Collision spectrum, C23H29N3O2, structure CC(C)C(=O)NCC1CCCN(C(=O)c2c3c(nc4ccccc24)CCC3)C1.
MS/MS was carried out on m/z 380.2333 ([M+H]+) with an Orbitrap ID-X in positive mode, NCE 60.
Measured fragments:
mz:168.081 ab:100
mz:196.076 ab:16
mz:167.073 ab:14
mz:170.097 ab:10
mz:201.055 ab:9
mz:186.091 ab:4
mz:141.070 ab:2
